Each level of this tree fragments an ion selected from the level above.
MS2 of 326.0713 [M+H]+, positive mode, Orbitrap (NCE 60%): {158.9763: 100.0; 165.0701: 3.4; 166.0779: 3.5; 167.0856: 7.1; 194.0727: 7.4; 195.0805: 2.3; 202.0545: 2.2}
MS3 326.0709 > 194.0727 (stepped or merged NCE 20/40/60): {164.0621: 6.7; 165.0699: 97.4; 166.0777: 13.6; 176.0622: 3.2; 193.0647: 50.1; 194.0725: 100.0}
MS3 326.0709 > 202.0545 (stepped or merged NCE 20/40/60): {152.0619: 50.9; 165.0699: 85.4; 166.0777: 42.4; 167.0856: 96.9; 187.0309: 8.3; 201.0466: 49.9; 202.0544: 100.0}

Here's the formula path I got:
C16H18Cl2NO2+ -(C3H7ClNO2)-> C13H11Cl+
Formula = C16H17Cl2NO2
Name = 2-({3-[(2,4-dichlorobenzyl)oxy]benzyl}amino)ethanol
Smiles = c1c(CNCCO)cccc1OCc1ccc(Cl)cc1Cl
